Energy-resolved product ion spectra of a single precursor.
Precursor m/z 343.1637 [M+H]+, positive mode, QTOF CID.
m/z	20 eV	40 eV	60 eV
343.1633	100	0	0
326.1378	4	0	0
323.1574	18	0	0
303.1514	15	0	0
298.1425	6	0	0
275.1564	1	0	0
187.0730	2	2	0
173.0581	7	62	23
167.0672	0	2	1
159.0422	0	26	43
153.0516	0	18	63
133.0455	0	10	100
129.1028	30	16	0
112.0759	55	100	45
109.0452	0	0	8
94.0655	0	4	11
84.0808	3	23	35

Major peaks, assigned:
323.1574 C17H21F2N2O2+, 303.1514 C17H20FN2O2+, 173.0581 C9H8F3+, 159.0422 C8H6F3+, 129.1028 C6H13N2O+, 112.0759 C6H10NO+, 94.0655 C6H8N+, 84.0808 C5H10N+
Determine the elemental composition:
C17H21F3N2O2
Structure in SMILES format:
CC(CC(=O)N1CCC(C(N)=O)CC1)c1ccc(C(F)(F)F)cc1
